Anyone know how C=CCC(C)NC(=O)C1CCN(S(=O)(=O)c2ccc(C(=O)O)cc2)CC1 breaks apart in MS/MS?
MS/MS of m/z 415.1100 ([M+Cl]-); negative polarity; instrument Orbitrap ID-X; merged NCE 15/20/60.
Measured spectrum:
strong (>30%): 156.0119 [C6H6NO2S-] 379.1335 [C18H23N2O5S-] 141.0010 [C6H5O2S-]
medium (5-30%): 92.0501 [C6H6N-] 335.1433 [C17H23N2O3S-]
